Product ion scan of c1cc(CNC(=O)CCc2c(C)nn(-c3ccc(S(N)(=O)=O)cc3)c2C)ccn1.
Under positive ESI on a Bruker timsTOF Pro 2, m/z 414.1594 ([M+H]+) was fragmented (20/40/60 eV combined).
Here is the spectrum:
414.161:100[C20H24N5O3S+] 397.134:5[C20H21N4O3S+] 349.167:8 333.172:27[C20H21N4O+] 291.161:7[C18H19N4+] 264.081:49 199.123:4[C13H15N2+] 198.115:3 197.108:2[C13H13N2+] 197.038:3 184.100:14 183.092:15[C12H11N2+] 169.077:3[C11H9N2+] 143.074:6 109.076:3[C6H9N2+] 107.061:2[C6H7N2+]
CCS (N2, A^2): 186.8
